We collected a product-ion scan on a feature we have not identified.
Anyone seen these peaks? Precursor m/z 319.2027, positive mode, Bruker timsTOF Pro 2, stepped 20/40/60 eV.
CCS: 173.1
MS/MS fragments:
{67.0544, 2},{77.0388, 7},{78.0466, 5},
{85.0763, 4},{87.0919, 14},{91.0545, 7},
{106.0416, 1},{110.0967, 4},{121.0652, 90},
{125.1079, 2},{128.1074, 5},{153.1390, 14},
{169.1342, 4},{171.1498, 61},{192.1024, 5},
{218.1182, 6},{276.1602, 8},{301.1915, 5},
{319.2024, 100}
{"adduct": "[M+H]+", "formula": "C18H26N2O3", "groups": "amide, alcohol, methoxy, tertiary amine, benzene ring, piperazine", "smiles": "COc1ccc(CC(=O)N2CCN(C3CCCC3O)CC2)cc1"}
